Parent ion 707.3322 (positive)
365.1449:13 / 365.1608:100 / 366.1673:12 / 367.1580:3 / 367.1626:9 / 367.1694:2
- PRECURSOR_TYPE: [2M+Na]+
- Candidate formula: C15H26N4O3S
- MS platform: Bruker timsTOF Pro 2
- Energy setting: 20 eV
